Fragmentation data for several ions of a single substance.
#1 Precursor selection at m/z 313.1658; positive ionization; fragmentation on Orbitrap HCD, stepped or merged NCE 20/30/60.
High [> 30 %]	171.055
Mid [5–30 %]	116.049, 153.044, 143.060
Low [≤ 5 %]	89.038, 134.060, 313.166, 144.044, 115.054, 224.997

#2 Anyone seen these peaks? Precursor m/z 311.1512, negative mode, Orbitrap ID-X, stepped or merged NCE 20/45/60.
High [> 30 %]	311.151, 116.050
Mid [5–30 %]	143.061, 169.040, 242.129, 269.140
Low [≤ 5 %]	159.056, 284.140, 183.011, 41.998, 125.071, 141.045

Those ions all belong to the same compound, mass 312.1585 from 313.1658 as [M+H]+; 312.1585 from 311.1512 as [M-H]-.
Formula: C17H20N4O2
Fragments: from the [M+H]+ precursor, 171.055 C10H7N2O+; 153.044 C10H5N2+; 143.060 C9H7N2+; 116.049 C8H6N+; 89.038 C7H5+
Smiles: CC(=O)N1CCC(NC(=O)c2ccccc2-c2cn[nH]c2)CC1
Name: N-(1-acetylpiperidin-4-yl)-2-(1H-pyrazol-4-yl)benzamide
